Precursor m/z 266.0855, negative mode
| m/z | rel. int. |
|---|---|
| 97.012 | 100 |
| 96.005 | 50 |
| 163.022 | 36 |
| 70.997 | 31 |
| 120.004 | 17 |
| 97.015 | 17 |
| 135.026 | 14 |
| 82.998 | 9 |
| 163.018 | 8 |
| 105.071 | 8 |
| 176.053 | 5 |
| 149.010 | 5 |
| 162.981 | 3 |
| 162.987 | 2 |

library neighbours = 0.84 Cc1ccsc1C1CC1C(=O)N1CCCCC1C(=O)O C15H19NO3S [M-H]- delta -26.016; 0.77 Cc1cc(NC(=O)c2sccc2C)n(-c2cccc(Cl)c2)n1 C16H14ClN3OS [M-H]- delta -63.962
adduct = [M-H]-
candidate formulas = C13H17NO3S (-0.5 ppm), C11H11F2N5O (-1.5 ppm), C10H16ClF2N3O (-8.3 ppm); 19 CHNOPSFCl formulas within 10 ppm
formula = C13H17NO3S
smiles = O=C(C1CC1c1sccc1C)N(CC)CC(=O)O
instrument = Bruker timsTOF Pro 2
collision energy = 60 eV
ccs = 164.0
